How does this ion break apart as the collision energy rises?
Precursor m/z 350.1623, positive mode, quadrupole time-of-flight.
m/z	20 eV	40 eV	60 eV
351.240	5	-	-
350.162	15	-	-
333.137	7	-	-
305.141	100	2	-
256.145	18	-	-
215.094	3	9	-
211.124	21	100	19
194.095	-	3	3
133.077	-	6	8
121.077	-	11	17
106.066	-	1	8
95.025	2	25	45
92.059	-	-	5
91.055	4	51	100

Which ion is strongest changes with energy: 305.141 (C18H17N4O+) at the low end, 91.055 (C7H7+) at the high end.
1. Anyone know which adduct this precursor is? [M+H]+
2. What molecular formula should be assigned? C19H19N5O2
3. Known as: N-{3-[benzyl(carbamoylmethyl)amino]phenyl}-1H-imidazole-5-carboxamide
4. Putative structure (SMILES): C(c1ccccc1)N(CC(N)=O)c1cccc(NC(=O)c2cnc[nH]2)c1
